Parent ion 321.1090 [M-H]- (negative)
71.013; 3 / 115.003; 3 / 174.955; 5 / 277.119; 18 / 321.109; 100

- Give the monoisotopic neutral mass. 322.1165
- Molecular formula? C15H18N2O6
- What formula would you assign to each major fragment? 277.119 C14H17N2O4-, 115.003 C4H3O4-, 71.013 C3H3O2-
- Annotated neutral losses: CO2 (carbon dioxide) to 277.119
- Structure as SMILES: COC(=O)N1CCCc2cc(NC(=O)COCC(=O)O)ccc21
- MS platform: Orbitrap ID-X
- Energy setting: NCE 20%
